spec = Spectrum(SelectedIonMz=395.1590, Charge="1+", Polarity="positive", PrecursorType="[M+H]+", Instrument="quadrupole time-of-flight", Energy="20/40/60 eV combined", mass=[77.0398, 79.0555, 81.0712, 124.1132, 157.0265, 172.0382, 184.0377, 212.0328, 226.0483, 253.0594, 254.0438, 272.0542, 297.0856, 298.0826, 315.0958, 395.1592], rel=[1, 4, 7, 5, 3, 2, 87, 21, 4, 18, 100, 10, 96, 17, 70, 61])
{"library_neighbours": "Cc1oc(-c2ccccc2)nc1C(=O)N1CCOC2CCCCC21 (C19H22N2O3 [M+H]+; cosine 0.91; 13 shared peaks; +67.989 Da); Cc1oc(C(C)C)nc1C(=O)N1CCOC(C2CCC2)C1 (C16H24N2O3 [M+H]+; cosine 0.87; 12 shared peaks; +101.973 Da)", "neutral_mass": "394.1504", "formula": "C20H21F3N2O3", "smiles": "Cc1oc(-c2cccc(C(F)(F)F)c2)nc1C(=O)N1CCOC2(CCCC2)C1"}
